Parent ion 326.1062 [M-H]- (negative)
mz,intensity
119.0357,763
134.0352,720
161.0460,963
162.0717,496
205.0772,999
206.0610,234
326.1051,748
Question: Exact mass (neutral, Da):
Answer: 327.1140
Question: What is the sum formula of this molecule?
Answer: C15H21NO5S
Question: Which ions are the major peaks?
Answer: 205.0772 C8H15NO3S-
Question: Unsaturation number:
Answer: 6
Question: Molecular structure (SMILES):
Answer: COc1ccc(OCC(=O)N(C)C2(C)CCS(=O)(=O)C2)cc1
Question: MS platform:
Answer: Orbitrap ID-X
Question: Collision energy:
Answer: NCE 30
